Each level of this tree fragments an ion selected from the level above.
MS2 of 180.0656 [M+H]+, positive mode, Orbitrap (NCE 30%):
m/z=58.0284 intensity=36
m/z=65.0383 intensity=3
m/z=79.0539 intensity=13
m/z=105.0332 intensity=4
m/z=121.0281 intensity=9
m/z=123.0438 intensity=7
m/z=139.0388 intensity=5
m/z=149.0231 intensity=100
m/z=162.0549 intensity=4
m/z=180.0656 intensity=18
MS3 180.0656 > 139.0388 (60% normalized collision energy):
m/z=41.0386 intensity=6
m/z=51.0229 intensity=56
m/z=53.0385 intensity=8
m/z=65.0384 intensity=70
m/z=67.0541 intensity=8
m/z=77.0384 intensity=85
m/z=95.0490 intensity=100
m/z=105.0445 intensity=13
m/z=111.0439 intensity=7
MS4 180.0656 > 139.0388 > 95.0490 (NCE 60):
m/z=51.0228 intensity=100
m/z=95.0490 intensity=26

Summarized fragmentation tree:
C9H10NO3+ -(C2H3N)-> C7H7O3+ -(CO2)-> C6H7O+
{"formula": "C9H9NO3", "smiles": "CNC(=O)c1cccc(C(=O)O)c1", "name": "3-(methylcarbamoyl)benzoic Acid"}
